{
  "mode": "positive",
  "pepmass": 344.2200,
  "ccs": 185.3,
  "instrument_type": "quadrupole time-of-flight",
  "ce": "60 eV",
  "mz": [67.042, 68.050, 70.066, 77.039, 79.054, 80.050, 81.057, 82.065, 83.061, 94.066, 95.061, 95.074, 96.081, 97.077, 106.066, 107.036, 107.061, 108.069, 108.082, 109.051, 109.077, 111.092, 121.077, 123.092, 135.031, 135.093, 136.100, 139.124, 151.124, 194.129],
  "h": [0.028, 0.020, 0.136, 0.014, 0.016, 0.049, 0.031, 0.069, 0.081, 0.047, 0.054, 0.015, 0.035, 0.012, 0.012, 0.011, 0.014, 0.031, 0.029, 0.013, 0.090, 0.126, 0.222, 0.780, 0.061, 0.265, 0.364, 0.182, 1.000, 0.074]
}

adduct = [M+H]+
neutral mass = 343.2121
precursor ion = C17H26N7O+
fragments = 151.124 C9H15N2+, 136.100 C8H12N2+, 123.092 C7H11N2+
formula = C17H25N7O
rdbe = 9
smiles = CCc1nn(C)c(CC)c1CNC(=O)Nc1nn(C(C)C)cc1C#N
